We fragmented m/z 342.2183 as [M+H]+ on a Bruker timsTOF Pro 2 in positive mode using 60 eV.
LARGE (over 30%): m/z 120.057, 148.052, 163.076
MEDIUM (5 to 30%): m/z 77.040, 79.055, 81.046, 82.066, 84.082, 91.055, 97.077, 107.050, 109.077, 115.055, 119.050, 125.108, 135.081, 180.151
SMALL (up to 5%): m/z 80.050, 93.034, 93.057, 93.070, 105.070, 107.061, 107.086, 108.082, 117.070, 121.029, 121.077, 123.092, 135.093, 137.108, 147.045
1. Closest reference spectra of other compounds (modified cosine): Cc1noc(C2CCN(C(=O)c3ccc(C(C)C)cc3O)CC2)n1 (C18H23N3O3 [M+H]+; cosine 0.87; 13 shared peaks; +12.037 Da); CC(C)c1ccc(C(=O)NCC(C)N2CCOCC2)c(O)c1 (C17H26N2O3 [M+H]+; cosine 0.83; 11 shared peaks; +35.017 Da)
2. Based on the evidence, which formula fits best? C20H27N3O2
3. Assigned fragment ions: 180.151 C10H18N3+, 163.076 C10H11O2+, 119.050 C8H7O+, 91.055 C7H7+, 84.082 C5H10N+
4. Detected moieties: amide, phenol, benzene ring, piperidine, pyrazole
5. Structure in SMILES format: CC(C)c1ccc(C(=O)N2CCC(c3cnn(CC)c3)CC2)c(O)c1
6. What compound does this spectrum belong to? 2-[4-(1-ethyl-1H-pyrazol-4-yl)piperidine-1-carbonyl]-5-(propan-2-yl)phenol
